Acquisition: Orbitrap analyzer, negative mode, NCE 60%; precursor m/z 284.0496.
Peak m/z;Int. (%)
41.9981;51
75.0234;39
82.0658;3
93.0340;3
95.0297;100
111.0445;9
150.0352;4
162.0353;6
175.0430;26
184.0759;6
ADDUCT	[M-H]-
CANDIDATE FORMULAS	C13H13ClFNO3 (+0.3 ppm), C14H11N3O2S (-1.1 ppm), C14H8F5N (-2.9 ppm), C22H7N (-3.4 ppm), C7H14ClFN5O2P (+3.9 ppm); 20 CHNOPSFCl formulas within 5 ppm
FORMULA	C13H13ClFNO3
FRAGMENTS	111.0445 C6H7O2-; 95.0297 C6H4F-; 93.0340 C6H5O-; 75.0234 C6H3-; 41.9981 CNO-
SMILES	O=C(NC1(C(=O)O)CCCC1)c1cccc(F)c1Cl
